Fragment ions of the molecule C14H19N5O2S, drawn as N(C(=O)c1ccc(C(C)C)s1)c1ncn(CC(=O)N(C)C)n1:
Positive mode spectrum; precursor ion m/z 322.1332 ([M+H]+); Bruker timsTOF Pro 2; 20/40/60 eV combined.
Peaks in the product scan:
[322.1337,100], [304.1229,31], [289.0979,6], [288.0916,3], [196.0835,25], [153.0377,35], [138.0143,5], [127.0584,8], [125.0429,9], [110.0192,9], [97.0113,4], [91.0547,12], [86.0602,10], [85.0109,16], [81.0701,2]
